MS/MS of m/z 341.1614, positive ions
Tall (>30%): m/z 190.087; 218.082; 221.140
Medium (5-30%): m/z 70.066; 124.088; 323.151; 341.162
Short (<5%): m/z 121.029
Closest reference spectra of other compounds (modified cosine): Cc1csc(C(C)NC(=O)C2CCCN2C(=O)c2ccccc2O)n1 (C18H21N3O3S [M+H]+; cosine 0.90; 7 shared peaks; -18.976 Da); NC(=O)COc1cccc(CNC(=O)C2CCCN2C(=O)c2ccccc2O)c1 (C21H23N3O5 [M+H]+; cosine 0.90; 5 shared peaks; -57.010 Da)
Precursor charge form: [M+H]+
MolecularFormula: C18H20N4O3
Informative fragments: 70.066 = pyrrolinium (proline/pyrrolidine immonium)
Elucidated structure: Cc1nccc(CNC(=O)C2CCCN2C(=O)c2ccccc2O)n1
MS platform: Bruker timsTOF Pro 2
Collision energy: 20 eV
CCS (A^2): 176.4
